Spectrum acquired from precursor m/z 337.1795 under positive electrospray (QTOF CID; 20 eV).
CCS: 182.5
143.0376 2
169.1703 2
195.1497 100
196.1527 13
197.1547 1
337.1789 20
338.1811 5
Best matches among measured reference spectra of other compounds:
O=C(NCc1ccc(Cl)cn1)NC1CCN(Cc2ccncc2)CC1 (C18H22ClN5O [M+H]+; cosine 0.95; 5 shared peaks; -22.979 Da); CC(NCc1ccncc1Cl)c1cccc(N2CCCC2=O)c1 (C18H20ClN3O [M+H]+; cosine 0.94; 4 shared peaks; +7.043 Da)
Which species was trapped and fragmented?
[M+H]+
Which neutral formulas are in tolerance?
C20H26F2S (-0.3 ppm), C14H25F5O3 (-0.5 ppm), C17H25ClN4O (+1.6 ppm), C16H25N4O2P (+2.1 ppm); 39 CHNOPSFCl formulas within 10 ppm
Proposed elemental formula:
C17H25ClN4O
Which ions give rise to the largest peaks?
195.1497 C11H19N2O+
In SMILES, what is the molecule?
c1nc(CNC(=O)NC2CCN(C3CCCC3)CC2)ccc1Cl
